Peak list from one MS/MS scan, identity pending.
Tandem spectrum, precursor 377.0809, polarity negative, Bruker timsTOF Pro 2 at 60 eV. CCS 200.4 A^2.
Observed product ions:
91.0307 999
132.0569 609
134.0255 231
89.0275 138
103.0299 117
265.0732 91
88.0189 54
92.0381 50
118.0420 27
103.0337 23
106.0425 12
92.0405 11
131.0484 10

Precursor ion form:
[M-H]-
Elemental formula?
C20H15ClN4O2
Annotated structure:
Cc1nnc2ccc(C(=O)Nc3ccc(Oc4ccccc4Cl)cc3)cn12
